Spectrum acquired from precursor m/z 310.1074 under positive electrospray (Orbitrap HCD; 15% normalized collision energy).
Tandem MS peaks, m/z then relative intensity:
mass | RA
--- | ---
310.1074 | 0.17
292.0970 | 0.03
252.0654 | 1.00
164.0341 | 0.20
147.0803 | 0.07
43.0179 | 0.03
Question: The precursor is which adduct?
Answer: [M+H]+
Question: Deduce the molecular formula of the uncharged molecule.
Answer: C18H15NO4
Question: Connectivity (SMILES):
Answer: CC(=O)CC(c1ccccc1)c1c(O)c2ncccc2oc1=O
